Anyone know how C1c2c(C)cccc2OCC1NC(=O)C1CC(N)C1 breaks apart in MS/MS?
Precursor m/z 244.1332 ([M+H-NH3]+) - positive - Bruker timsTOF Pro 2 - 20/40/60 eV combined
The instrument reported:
244.133 79
147.081 100
132.057 11
131.050 6
128.063 5
119.086 63
117.070 24
115.055 11
104.062 10
103.055 13
91.055 53
77.039 15
Collision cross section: 157.5
